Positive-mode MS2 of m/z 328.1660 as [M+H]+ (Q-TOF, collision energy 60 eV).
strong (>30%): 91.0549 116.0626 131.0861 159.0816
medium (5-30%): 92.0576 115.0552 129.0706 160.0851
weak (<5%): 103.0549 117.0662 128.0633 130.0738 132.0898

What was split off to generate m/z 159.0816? C7H11N3O2
Proposed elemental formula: C18H21N3O3
Compute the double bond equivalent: 10
Annotated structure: C1C(O)CN(C(=O)c2ccc3c(c2)CCCC3)C1c1nc(C)no1
